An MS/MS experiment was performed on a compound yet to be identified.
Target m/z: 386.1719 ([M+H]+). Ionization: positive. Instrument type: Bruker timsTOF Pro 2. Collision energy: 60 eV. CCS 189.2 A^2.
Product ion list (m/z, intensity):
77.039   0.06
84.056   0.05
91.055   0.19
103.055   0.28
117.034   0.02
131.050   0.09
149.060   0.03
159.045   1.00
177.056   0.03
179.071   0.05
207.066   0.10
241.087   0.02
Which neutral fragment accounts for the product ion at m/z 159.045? C10H17N3O3. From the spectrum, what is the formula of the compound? C20H23N3O5. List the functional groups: lactone, amide, phenol, methoxy, benzene ring, pyrazole. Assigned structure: COc1c(C)c2c(c(O)c1CC=C(C)CCC(=O)Nc1cn[nH]c1)C(=O)OC2. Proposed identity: 6-(4-hydroxy-6-methoxy-7-methyl-3-oxo-1,3-dihydro-2-benzofuran-5-yl)-4-methyl-N-(1H-pyrazol-4-yl)hex-4-enamide.
